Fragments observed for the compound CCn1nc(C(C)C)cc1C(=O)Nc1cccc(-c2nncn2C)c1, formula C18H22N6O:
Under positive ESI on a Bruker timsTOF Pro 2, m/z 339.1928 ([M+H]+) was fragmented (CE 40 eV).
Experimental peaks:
#m/e	Abund	label
201.0781	999	C10H9N4O+
175.0986	274	C9H11N4+
137.0717	215	C7H9N2O+
339.1939	127	C18H23N6O+
165.1029	118	C9H13N2O+
97.0765	88	C5H9N2+
139.1236	85	C8H15N2+
311.1626	38	C16H19N6O+
158.0721	33	C9H8N3+
297.1463	33	C15H17N6O+
CCS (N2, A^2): 195.2
